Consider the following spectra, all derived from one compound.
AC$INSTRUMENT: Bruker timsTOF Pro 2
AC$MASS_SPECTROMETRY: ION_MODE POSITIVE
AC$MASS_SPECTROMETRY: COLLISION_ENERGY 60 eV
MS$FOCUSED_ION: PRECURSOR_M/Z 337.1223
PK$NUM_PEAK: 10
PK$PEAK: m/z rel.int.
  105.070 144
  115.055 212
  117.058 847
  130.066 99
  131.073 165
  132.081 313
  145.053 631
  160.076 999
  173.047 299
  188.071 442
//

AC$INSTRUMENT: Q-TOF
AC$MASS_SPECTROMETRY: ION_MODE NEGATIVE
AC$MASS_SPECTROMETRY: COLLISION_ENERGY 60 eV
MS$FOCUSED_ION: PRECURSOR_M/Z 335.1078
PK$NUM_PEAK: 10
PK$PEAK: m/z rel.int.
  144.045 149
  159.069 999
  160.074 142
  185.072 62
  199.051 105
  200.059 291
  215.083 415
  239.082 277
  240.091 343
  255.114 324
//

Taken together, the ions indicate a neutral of 336.1150 from 337.1223 as [M+H]+, 336.1151 from 335.1078 as [M-H]-.
formula: C16H20N2O4S
fragments: from the [M-H]- precursor, 255.114 C15H15N2O2-; 240.091 C14H12N2O2-; 215.083 C12H11N2O2-; 200.059 C11H8N2O2-; 159.069 C10H9NO-
smiles: CC1(C)C(=O)Nc2ccc(C(=O)N3CCC(S(C)(=O)=O)C3)cc21
